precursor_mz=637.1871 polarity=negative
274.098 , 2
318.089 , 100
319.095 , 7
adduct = [2M-H]-
formula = C15H14FN3O4
fragments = 318.089 C15H13FN3O4-
instrument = Bruker timsTOF Pro 2
collision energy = 20 eV
ccs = 238.2
